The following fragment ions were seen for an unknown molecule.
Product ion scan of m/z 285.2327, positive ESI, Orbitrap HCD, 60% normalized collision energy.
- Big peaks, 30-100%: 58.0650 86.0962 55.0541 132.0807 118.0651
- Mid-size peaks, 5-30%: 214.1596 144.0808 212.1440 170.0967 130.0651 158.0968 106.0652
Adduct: [M+H]+
Neutral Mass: 284.2252
Fragments: 86.0962 C5H12N+, 58.0650 C3H8N+, 55.0541 C4H7+
Formula: C19H28N2
Rdbe: 7
Class: Organoheterocyclic compounds > Indoles and derivatives > N-alkylindoles
Smiles: CN(C)CCCn1c2c(c3ccccc31)CCCCCC2
Name: Iprindole
